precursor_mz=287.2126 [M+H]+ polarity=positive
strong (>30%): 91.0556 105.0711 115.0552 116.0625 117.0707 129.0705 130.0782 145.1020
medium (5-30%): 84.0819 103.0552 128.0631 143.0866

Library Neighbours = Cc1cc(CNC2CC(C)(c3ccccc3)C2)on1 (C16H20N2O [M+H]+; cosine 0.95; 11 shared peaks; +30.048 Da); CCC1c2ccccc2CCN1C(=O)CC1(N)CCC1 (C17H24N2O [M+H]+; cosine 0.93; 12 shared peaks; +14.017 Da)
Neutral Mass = 286.2045
Formula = C18H26N2O
Precursor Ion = C18H27N2O+
Fragments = 117.0707 C9H9+, 115.0552 C9H7+, 91.0556 C7H7+
Smiles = CC(=O)NC1CCN(C2CCCCc3ccccc32)CC1
Instrument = Bruker timsTOF Pro 2
Collision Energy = 60 eV
Ccs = 167.9
